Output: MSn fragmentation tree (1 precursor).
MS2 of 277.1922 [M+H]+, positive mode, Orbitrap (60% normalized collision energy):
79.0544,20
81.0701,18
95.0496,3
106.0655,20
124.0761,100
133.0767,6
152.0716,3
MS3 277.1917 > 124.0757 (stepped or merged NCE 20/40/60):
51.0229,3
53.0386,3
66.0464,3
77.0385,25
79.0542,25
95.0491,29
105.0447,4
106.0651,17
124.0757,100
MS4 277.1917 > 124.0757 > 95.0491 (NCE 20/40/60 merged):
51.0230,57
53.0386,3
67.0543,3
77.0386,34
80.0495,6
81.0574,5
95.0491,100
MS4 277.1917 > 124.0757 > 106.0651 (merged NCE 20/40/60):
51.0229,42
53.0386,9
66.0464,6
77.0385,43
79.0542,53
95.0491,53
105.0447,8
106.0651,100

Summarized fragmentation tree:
C16H25N2O2+ -(C9H15NO)-> C7H10NO+ -(CH3N)-> C6H7O+
C16H25N2O2+ -(C9H15NO)-> C7H10NO+ -(H2O)-> C7H8N+
Identify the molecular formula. C16H24N2O2
Elucidated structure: CCOC1CCCCC1NC(=O)c1ncc(C)cc1C
